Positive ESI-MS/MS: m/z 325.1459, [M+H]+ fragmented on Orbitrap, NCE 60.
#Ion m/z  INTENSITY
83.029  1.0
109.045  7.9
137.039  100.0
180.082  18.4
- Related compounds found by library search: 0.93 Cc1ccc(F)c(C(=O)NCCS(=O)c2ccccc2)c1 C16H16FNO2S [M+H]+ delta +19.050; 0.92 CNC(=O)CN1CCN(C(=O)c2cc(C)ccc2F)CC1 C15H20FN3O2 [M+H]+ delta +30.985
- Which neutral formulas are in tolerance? C18H17FN4O (0.0 ppm), C8H15F3N10O (+1.2 ppm), C15H18F2N4O2 (-3.6 ppm), C11H14F2N10 (+4.7 ppm); 22 CHNOPSFCl formulas within 5 ppm
- Formula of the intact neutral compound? C18H17FN4O
- Anything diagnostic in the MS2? 109.045 = fluorobenzyl
- Inferred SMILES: Cc1cccc(C(=O)NCCn2cc(-c3ccccc3)nn2)c1F
